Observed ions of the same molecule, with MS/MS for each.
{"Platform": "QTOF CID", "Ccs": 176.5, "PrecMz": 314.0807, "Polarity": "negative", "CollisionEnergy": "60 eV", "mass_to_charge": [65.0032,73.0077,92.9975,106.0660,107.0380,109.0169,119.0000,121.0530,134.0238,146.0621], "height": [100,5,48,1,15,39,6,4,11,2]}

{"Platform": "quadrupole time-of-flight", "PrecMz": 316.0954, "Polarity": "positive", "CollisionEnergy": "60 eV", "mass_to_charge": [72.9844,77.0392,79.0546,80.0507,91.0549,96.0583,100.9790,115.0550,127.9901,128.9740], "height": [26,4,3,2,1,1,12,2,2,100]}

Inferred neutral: 315.0880 from 314.0807 as [M-H]-; 315.0881 from 316.0954 as [M+H]+
formula: C14H18ClNO5
fragments: from the [M+H]+ precursor, 128.9740 C5H2ClO2+; 100.9790 C4H2ClO+; 77.0392 C6H5+; 72.9844 C3H2Cl+
smiles: CCOC1CC(NC(=O)c2ccc(Cl)o2)(C(=O)O)C1(C)C
name: 1-(5-chlorofuran-2-amido)-3-ethoxy-2,2-dimethylcyclobutane-1-carboxylic acid
